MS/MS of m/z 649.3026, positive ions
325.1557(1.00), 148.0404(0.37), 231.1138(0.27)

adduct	[2M+H]+
neutral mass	324.1474
formula	C19H20N2O3
smiles	NC(=O)c1cccc(C(=O)N2CCC(Oc3ccccc3)CC2)c1
name	3-(4-phenoxypiperidine-1-carbonyl)benzamide
instrument	Bruker timsTOF Pro 2
collision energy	20/40/60 eV combined
ccs	264.7
